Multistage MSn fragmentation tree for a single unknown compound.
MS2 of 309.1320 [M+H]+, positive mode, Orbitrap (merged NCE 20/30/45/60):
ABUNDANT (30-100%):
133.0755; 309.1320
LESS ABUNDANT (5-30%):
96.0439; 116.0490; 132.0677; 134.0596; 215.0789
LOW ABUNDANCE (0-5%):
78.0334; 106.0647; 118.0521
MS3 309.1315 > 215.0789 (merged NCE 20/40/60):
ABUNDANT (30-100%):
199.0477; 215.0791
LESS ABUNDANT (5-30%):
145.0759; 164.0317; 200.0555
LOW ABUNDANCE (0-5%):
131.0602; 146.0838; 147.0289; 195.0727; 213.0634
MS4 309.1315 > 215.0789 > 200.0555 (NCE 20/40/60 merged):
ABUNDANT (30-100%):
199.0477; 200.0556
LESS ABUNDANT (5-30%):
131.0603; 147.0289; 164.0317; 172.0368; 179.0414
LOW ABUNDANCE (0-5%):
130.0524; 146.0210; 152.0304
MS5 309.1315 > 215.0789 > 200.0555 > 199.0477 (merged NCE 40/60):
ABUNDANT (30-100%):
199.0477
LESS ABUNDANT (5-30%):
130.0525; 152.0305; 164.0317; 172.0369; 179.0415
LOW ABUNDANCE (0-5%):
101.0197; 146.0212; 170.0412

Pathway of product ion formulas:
C15H16F3N4+ -(C5H6N2)-> C10H10F3N2+ -(CH3)-> C9H7F3N2+ -(H)-> C9H6F3N2+
{"formula": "C15H15F3N4", "smiles": "CN(c1ccc(C(F)(F)F)cn1)C1CN(c2ccccn2)C1"}
